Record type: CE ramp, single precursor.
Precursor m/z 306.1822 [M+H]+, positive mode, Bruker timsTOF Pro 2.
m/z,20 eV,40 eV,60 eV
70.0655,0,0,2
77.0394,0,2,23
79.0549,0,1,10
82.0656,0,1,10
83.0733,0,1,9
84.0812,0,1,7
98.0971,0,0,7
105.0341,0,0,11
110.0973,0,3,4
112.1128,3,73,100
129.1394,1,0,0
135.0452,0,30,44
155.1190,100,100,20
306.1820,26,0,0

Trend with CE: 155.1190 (C8H15N2O+) dominant early, 112.1128 (C7H14N+) dominant late.
1. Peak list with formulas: 155.1190 C8H15N2O+; 135.0452 C8H7O2+; 112.1128 C7H14N+; 105.0341 C7H5O+; 82.0656 C5H8N+; 79.0549 C6H7+; 77.0394 C6H5+
2. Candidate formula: C16H23N3O3
3. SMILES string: CN1CCC(CNC(=O)NCc2cccc3c2OCO3)CC1
4. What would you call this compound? 3-[(1,3-dioxaindan-4-yl)methyl]-1-[(1-methylpiperidin-4-yl)methyl]urea
